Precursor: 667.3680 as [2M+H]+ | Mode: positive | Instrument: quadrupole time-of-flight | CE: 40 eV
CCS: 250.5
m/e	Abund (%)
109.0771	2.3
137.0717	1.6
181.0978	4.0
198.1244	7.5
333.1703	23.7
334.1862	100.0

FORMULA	C16H23N5O3
FRAGMENTS	334.1862 C16H24N5O3+, 198.1244 C9H16N3O2+, 181.0978 C9H13N2O2+
SMILES	CCn1cc(OC2COCC2NC(=O)Cc2c(C)n[nH]c2C)cn1
